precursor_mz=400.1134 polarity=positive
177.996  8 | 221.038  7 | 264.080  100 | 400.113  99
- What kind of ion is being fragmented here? [M+H]+
- Write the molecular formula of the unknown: C20H18FN3O3S
- Functional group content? amide, benzene ring, piperazine, furan, thiazole, aryl fluoride
- Structural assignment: O=C(Cc1ccccc1F)N1CCN(C(=O)c2csc(-c3ccoc3)n2)CC1
- Name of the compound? 2-(2-fluorophenyl)-1-{4-[2-(furan-3-yl)-1,3-thiazole-4-carbonyl]piperazin-1-yl}ethan-1-one
- Instrument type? Bruker timsTOF Pro 2
- Collision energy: 20 eV
- Collision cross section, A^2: 180.7
